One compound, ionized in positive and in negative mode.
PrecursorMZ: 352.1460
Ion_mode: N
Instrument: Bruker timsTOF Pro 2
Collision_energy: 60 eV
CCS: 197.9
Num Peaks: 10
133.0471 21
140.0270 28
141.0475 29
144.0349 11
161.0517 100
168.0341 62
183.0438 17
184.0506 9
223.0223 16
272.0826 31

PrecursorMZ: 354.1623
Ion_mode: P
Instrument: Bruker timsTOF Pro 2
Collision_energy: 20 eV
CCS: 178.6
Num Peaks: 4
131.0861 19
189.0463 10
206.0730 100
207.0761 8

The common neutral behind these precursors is 353.1533 from 352.1460 as [M-H]-, 353.1550 from 354.1623 as [M+H]+.
Q: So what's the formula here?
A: C20H20FN3O2
Q: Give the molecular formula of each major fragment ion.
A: from the [M+H]+ precursor, 206.0730 C10H9FN3O+; 189.0463 C10H6FN2O+; 131.0861 C10H11+
Q: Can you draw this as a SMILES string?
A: O=C(NC(CCCO)c1ccccc1)c1c[nH]nc1-c1ccccc1F
Q: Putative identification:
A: 3-(2-fluorophenyl)-N-(4-hydroxy-1-phenylbutyl)-1H-pyrazole-4-carboxamide
